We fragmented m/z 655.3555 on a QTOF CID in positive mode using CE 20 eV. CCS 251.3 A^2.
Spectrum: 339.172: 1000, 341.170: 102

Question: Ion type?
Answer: [2M+Na]+
Question: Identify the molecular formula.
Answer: C15H28N2O3S
Question: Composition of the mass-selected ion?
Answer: C30H56N4NaO6S2+
